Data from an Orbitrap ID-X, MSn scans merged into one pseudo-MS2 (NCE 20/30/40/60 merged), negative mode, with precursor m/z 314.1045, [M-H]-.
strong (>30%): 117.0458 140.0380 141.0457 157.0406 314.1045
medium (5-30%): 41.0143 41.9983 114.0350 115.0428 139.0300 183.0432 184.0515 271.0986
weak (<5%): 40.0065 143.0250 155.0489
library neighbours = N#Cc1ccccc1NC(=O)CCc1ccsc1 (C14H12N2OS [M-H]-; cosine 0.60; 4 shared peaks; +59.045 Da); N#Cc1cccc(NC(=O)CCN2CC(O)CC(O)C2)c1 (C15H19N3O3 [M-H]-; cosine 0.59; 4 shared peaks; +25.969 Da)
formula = C18H13N5O
smiles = C(c1noc(-c2cccc3cc[nH]c23)n1)n1cnc2ccccc21
